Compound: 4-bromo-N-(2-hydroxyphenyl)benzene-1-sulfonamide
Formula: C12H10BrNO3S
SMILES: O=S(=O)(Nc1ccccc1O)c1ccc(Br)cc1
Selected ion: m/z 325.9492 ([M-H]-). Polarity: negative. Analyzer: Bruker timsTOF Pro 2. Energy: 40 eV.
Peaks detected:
strong (>30%): 218.9126 [C6H4BrO2S-] 154.9498 [C6H4Br-] 78.9191 [Br-]
medium (5-30%): 170.9447
CCS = 159.6
